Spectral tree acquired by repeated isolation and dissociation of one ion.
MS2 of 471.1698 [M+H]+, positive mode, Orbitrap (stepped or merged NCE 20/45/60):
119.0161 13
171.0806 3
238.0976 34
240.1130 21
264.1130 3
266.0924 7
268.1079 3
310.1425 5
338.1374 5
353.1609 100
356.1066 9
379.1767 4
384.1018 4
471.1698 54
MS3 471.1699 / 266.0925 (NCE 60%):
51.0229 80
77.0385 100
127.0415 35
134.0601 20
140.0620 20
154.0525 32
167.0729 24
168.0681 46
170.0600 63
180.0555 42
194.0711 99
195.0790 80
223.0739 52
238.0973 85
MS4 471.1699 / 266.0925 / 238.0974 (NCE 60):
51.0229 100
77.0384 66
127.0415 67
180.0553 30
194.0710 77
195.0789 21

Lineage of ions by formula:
C23H27N4O5S+, minus C8H15NO3S gives C15H12N3O2+, minus CO gives C14H12N3O+
Question: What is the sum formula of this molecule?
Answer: C23H26N4O5S
Question: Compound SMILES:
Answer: COc1ccc(-c2cc(C(=O)N3CCOCC3)c3c(C)nn(C4CCS(=O)(=O)C4)c3n2)cc1
